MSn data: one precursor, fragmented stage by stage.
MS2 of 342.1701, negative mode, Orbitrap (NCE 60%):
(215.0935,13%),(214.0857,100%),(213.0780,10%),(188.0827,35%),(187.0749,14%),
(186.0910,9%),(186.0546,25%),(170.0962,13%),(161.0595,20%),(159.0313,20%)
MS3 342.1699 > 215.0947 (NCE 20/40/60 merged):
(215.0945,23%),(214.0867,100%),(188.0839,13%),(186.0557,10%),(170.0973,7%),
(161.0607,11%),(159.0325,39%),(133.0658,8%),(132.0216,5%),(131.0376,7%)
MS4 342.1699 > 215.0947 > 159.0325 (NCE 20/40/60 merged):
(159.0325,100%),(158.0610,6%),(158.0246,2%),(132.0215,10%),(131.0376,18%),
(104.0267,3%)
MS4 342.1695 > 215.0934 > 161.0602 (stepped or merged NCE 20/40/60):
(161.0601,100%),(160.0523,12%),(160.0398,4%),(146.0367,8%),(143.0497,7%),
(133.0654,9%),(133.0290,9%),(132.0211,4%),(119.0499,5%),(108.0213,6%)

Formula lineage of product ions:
C20H24NO4- -(C7H11O2)-> C13H13NO2- -(C4H8)-> C9H5NO2-
Q: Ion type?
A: [M-H]-
Q: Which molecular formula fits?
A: C20H25NO4
Q: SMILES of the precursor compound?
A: COc1ccc(C2(C#N)CCC(C(=O)O)CC2)cc1OC1CCCC1
Q: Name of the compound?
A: Cilomilast
